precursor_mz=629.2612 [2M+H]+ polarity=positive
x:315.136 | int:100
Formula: C17H18N2O4
Fragments: 315.136 C17H19N2O4+
Instrument: Bruker timsTOF Pro 2
Collision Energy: 20 eV
Ccs: 252.9
